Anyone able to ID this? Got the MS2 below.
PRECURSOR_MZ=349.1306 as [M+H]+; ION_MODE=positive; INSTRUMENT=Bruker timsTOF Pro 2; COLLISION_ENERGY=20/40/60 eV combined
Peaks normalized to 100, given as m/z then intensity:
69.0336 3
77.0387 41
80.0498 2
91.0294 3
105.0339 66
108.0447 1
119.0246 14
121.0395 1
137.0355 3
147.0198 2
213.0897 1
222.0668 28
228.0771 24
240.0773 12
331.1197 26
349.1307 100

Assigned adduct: [M+H]+. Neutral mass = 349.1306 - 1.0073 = 348.1233 Da.
Mass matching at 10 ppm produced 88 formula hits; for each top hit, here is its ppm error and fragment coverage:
C16H17FN4O4 -0.2 ppm, 88%
C12H16N10OS +1.1 ppm, 99%
C11H18ClFN8O2 +2.3 ppm, 98%
C10H18FN8O3P +2.8 ppm, 99%
C19H16N4O3 +3.1 ppm, 100%
Result: C19H16N4O3 (+3.1 ppm, RDBE 14). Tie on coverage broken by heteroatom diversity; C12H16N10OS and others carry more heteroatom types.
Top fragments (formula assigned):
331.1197 C19H15N4O2+, loss of water (H2O)
228.0771 C12H10N3O2+, loss of C7H7NO
222.0668 C13H8N3O+, loss of C6H9NO2
105.0339 C7H5O+, loss of C12H12N4O2; benzoyl
77.0387 C6H5+, loss of C13H12N4O3; phenyl
The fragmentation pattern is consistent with c1ccccc1C(=O)Nc1ccc(NC(=O)c2cc(C3CC3)on2)cn1, formula C19H16N4O3.
